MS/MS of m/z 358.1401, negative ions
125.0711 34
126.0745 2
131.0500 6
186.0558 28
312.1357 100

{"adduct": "[M+HCOO]-", "neutral_mass": "313.1426", "formula": "C17H19N3O3", "neutral_losses": "CH2O2 (formic acid from the adduct) to 312.1357", "smiles": "c1(CNC(=O)N2CC(=O)N(C3CC3)C2)oc2ccccc2c1C", "instrument": "Bruker timsTOF Pro 2", "collision_energy": "20/40/60 eV combined", "ccs": "190.1"}
